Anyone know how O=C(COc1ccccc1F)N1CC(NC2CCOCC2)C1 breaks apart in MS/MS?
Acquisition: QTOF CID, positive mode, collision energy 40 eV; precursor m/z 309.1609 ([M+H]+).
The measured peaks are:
{"ms2": [[67.055,21,"C5H7+"],[68.050,6,"C4H6N+"],[70.065,9,"C4H8N+"],[77.038,7,"C6H5+"],[82.065,7,"C5H8N+"],[85.065,9,"C5H9O+"],[91.054,5,"C7H7+"],[96.081,48,"C6H10N+"],[97.045,23,"C6H6F+"],[98.061,5,"C5H8NO+"],[99.068,5,"C5H9NO+"],[106.065,12,"C7H8N+"],[110.097,7,"C7H12N+"],[112.076,5,"C6H10NO+"],[116.049,9,"C8H6N+"],[122.084,7,"C7H10N2+"],[125.040,52,"C7H6FO+"],[134.060,100,"C8H8NO+"],[140.107,39,"C8H14NO+"],[190.087,22,"C11H12NO2+"]]}
CCS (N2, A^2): 171.1
